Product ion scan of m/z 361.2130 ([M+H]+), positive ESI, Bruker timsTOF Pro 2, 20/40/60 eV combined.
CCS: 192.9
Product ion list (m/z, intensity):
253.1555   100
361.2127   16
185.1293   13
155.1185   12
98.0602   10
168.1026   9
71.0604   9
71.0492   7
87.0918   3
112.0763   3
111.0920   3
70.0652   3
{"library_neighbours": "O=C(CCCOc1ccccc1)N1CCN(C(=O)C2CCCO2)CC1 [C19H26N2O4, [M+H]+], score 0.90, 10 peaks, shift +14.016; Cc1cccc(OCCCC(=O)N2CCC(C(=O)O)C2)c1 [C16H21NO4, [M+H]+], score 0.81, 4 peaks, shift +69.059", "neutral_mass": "360.2049", "formula": "C20H28N2O4", "fragments": "253.1555 C13H21N2O3+; 185.1293 C9H17N2O2+; 168.1026 C9H14NO2+; 155.1185 C8H15N2O+; 98.0602 C5H8NO+; 87.0918 C4H11N2+; 71.0492 C4H7O+", "smiles": "c1ccc(OCCCC(=O)N2CCN(C(=O)C3CCCO3)CC2)c(C)c1"}
